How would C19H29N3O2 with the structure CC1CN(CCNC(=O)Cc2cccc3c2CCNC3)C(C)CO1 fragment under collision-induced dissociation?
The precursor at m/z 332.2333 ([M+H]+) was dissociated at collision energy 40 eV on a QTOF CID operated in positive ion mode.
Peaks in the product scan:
(217.134, 33),
(215.118, 2),
(200.108, 100),
(188.108, 13),
(174.093, 4),
(157.066, 9),
(156.082, 4),
(146.097, 9),
(142.123, 4),
(129.071, 60),
(128.063, 3),
(117.071, 4)
Collision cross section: 181.7
